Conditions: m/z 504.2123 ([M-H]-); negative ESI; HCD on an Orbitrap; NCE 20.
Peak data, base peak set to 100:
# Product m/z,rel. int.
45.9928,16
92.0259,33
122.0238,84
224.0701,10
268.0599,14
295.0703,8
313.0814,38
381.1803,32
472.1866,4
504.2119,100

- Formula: C28H31N3O6
- Assign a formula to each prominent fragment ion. 381.1803 C22H25N2O4-, 313.0814 C16H13N2O5-, 122.0238 C6H4NO2-
- Can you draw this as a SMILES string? COC(=O)C1=C(C)NC(C)=C(C(=O)OC2CCCN(Cc3ccccc3)C2)C1c1cccc([N+](=O)[O-])c1
- Which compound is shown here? Benidipine
